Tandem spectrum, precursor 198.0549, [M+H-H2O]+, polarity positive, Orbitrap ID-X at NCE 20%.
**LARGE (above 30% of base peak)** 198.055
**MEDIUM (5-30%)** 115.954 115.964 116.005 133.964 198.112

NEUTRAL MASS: 215.0582
FORMULA: C12H9NO3
PRECURSOR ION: C12H8NO2+
